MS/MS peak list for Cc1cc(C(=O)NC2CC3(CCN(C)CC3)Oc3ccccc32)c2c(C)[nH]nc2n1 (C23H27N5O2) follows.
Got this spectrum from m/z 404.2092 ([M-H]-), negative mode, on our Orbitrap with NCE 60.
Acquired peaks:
+++ >30%: 41.998, 118.030, 146.073, 232.089 | ++ 5-30%: 93.035, 120.046, 159.057, 199.064, 249.093, 250.100, 265.110, 293.106
